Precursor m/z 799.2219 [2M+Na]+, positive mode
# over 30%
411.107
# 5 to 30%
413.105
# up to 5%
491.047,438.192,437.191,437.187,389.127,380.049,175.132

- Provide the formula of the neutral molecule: C19H18F2N4OS
- Instrument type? Bruker timsTOF Pro 2
- Which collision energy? 40 eV
- Collision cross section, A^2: 265.0
